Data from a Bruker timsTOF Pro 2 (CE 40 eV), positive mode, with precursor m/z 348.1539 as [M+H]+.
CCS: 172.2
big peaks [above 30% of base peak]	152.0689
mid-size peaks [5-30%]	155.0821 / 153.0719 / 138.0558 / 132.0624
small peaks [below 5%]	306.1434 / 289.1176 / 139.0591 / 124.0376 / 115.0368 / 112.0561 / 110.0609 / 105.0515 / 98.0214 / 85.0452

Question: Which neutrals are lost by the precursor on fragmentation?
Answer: C2H2O (ketene) to 306.1434
Question: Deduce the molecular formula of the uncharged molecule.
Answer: C15H20F3N3O3
Question: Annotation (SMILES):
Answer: CCCc1nc(C(=O)NC2CCC(C(F)(F)F)N(C(C)=O)C2)co1
Question: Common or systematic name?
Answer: N-[1-acetyl-6-(trifluoromethyl)piperidin-3-yl]-2-propyl-1,3-oxazole-4-carboxamide
